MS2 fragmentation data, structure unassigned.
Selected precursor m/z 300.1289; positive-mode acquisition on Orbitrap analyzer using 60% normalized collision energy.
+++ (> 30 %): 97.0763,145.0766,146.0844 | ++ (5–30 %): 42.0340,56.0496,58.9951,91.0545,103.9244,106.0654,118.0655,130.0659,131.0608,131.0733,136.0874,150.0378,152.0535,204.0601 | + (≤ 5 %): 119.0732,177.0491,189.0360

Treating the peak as [M+H-H2O]+ leaves a neutral of 300.1289 + 17.0033 = 317.1322 Da.
Mass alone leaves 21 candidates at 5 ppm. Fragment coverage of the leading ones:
C12H20FN5O2S 0.0 ppm, 99%
C13H24N3O2PS -1.6 ppm, 99%
C14H24ClN3OS -2.1 ppm, 95%
C15H19N5OS +3.6 ppm, 99%
C14H21ClFN3O2 +4.9 ppm, 85%
Equal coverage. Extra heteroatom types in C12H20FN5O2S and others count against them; C15H19N5OS stands (+3.6 ppm, RDBE 9).
Candidate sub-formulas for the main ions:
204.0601 C10H10N3S+, loss of C5H8N2
152.0535 C8H10NS+, loss of C7H8N4
150.0378 C8H8NS+, loss of C7H10N4
136.0874 C7H10N3+, loss of C8H8N2S
97.0763 C5H9N2+, loss of C10H9N3S
91.0545 C7H7+, loss of C8H11N5S
42.0340 C2H4N+, loss of C13H14N4S
On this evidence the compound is 2-[(3,5-dimethyl-1H-pyrazol-1-yl)acetyl]-N-(3-methylphenyl)hydrazinecarbothioamide (C15H19N5OS), SMILES n1c(C)cc(C)n1CC(=O)NNC(=S)Nc1cccc(C)c1.
